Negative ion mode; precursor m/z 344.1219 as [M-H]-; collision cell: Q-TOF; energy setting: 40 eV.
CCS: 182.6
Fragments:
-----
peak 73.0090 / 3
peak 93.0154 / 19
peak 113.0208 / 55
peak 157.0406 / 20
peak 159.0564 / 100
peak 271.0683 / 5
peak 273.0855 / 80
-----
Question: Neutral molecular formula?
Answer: C18H17F2N3O2
Question: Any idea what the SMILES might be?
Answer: CCNC(=O)N1CCc2ccc(NC(=O)c3cc(F)cc(F)c3)cc21
